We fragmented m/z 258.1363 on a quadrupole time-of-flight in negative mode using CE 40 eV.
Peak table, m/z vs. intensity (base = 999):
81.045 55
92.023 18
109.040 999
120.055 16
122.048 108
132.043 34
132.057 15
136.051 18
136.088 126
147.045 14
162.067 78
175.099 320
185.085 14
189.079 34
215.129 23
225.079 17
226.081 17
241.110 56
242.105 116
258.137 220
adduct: [M-H]-
formula: C13H17N5O
fragments: 242.105 C12H12N5O-; 136.088 C7H10N3-; 109.040 C5H5N2O-
smiles: N(Cc1nc(C)cc(=O)[nH]1)c1ccnc(C(C)C)n1
